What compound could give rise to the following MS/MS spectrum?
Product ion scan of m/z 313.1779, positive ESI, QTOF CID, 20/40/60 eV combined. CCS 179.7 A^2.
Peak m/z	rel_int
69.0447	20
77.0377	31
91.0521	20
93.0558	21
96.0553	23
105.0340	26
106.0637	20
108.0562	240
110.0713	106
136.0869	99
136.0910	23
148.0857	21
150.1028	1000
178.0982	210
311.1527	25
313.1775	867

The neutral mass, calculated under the [M+H-H2O]+ assumption, is 313.1779 + 17.0033 = 330.1812 Da.
A 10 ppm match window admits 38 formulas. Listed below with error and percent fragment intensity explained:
C13H23FN6O3 -1.1 ppm, 99%
C16H22N6O2 +2.3 ppm, 96%
C14H27N4O3P -2.7 ppm, 97%
C15H26N2O6 +6.4 ppm, 97%
C13H26N6O2S -7.9 ppm, 98%
No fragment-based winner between C16H22N6O2 and C13H23FN6O3; C16H22N6O2 is assigned (+2.3 ppm, RDBE 9).
So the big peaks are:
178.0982 C9H12N3O+, loss of C7H9N3
150.1028 C8H12N3+, loss of C8H9N3O
136.0869 C7H10N3+, loss of C9H11N3O
110.0713 C5H8N3+, loss of C11H13N3O
108.0562 C5H6N3+, loss of C11H15N3O
Fragment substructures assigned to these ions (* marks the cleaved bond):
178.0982 *C1CCCN(c2cnn(C)c2)C1=O
110.0713 *CN(*)c1cnn(C)c1
108.0562 *CN(*)c1cnn(C)c1
The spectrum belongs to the C16H22N6O2 compound Cn1cc(N2CCCC(n3cc(CC4(O)CCC4)nn3)C2=O)cn1.
Configuration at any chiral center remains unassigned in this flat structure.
